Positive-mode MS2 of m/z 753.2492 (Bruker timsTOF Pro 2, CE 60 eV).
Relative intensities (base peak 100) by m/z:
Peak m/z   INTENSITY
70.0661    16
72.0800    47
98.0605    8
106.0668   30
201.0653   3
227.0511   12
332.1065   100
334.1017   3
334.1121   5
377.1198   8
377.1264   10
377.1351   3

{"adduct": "[2M+H]+", "formula": "C17H20N4O4S", "groups": "amide, aniline nitrogen, sulfonamide, benzene ring, pyrrolidine", "smiles": "c1c(S(=O)(=O)Nc2ccc(CC(N)=O)cc2)c[nH]c1C(=O)N1CCCC1"}
